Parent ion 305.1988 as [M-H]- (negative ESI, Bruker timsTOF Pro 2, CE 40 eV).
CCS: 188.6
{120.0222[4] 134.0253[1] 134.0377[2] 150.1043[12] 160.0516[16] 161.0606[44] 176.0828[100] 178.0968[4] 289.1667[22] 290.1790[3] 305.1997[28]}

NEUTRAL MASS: 306.2056
FORMULA: C16H26N4O2
PRECURSOR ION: C16H25N4O2-
SMILES: CCOCC1CCN(C(=O)Nc2cnc(C(C)(C)C)nc2)C1
